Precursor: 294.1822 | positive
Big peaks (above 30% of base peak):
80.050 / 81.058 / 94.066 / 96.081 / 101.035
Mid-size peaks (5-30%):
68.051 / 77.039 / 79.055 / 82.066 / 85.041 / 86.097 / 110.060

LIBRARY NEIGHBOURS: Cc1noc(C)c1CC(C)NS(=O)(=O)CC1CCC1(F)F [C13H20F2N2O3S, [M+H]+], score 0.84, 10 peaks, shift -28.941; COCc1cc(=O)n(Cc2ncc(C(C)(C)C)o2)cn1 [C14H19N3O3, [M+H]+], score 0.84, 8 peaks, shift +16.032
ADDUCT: [M+H]+
NEUTRAL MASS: 293.1739
CANDIDATE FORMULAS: C13H28NO4P (-2.3 ppm), C15H23N3O3 (+3.3 ppm), C9H24N7O2P (+6.9 ppm), C8H20FN9O2 (+8.6 ppm); 14 CHNOPSFCl formulas within 10 ppm
FORMULA: C15H23N3O3
FRAGMENTS: 96.081 C6H10N+, 81.058 C5H7N+, 80.050 C5H6N+
RDBE: 6
SMILES: CCC(C)C1NC(=O)N(CC(C)c2c(C)noc2C)C1=O
NAME: (5S)-5-[(2S)-butan-2-yl]-3-[2-(3,5-dimethyl-1,2-oxazol-4-yl)propyl]imidazolidine-2,4-dione
INSTRUMENT: Bruker timsTOF Pro 2
COLLISION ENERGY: 60 eV
CCS: 168.1
